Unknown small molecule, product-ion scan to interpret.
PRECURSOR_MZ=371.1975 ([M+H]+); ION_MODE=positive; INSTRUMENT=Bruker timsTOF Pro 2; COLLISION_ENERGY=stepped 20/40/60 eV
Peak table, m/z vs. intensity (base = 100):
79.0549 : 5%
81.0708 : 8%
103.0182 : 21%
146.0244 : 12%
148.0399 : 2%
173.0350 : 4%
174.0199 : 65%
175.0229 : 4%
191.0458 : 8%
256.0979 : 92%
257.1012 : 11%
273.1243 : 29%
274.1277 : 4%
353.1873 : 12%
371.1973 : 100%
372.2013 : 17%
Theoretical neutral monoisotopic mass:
370.1893
What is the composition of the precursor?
C21H27N2O4+
MS2 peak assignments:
273.1243 C15H17N2O3+, 256.0979 C15H14NO3+, 174.0199 C9H4NO3+, 146.0244 C8H4NO2+, 103.0182 C7H3O+
What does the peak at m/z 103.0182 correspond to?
C7H3O+
For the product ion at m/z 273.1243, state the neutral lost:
C6H10O
Best-fit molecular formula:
C21H26N2O4
Degree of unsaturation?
10
Substructures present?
amide; imide; benzene ring
Tentative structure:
O=C(NCCC1CCCO1)c1ccc2c(c1)C(=O)N(C1CCCCC1)C2=O
